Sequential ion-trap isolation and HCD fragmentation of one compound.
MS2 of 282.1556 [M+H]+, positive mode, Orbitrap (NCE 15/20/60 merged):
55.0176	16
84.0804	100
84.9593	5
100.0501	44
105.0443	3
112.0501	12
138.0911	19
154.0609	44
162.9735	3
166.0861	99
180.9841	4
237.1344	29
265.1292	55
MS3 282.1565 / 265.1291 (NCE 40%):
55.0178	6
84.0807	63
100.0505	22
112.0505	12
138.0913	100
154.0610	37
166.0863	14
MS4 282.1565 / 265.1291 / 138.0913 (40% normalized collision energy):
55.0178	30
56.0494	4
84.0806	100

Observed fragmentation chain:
C12H20N5O3+, minus H3N gives C12H17N4O3+, minus C4H5N3O2 gives C8H12NO+
{"formula": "C12H19N5O3", "smiles": "C1CCCC(C(N)=O)N1C(=O)CCn1ncn(C)c1=O"}
